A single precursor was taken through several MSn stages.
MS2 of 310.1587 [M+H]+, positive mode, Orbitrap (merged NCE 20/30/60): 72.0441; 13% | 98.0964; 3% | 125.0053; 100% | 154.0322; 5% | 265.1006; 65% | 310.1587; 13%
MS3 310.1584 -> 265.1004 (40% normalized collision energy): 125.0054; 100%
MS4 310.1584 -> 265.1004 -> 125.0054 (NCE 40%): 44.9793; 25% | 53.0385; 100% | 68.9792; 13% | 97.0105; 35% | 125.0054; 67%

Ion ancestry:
C15H24N3O2S+ -(C2H7N)-> C13H17N2O2S+ -(C7H12N2O)-> C6H5OS+
Formula: C15H23N3O2S
Smiles: Cc1csc(C(=O)NCC2CCN(C(=O)N(C)C)CC2)c1
